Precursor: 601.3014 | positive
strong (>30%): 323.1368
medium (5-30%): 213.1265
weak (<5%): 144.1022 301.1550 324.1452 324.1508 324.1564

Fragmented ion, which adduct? [2M+H]+
Predicted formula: C17H20N2O3
Top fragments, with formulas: 144.1022 C7H14NO2+
Inferred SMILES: COC(=O)C(C)N(C(=O)Cc1c[nH]c2ccccc12)C1CC1
Instrument: Bruker timsTOF Pro 2
CE: 40 eV
CCS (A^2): 229.5
